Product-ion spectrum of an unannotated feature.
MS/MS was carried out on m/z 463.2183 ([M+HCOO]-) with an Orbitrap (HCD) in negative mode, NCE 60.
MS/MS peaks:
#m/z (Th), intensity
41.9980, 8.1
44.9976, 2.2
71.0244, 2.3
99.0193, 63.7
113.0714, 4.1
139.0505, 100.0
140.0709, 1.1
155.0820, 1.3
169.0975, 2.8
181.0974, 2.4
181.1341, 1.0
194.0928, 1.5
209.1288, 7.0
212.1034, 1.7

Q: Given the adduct [M+HCOO]-, what is the neutral mass? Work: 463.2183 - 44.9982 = 418.2201 Da.
Taking C21H30N4O5 from the 51 candidates at 5 ppm (-3.6 ppm error, RDBE 9).
Given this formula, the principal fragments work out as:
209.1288 C11H17N2O2-, loss of C11H14N2O5
139.0505 C6H7N2O2-, loss of C16H24N2O5
113.0714 C5H9N2O-, loss of C17H22N2O6
99.0193 C3H3N2O2-, loss of C19H28N2O5
41.9980 CNO-, loss of C21H31N3O6; cyanate
Fragments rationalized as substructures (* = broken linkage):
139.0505 *NC(=O)C1CCCN1C(*)=O
113.0714 *NC(=O)C1CCCN1*
99.0193 *C(=O)NCC(N)=O
This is Z-Pro-leu-gly-NH2 (C21H30N4O5): CC(C)CC(NC(=O)C1CCCN1C(=O)OCc1ccccc1)C(=O)NCC(N)=O
A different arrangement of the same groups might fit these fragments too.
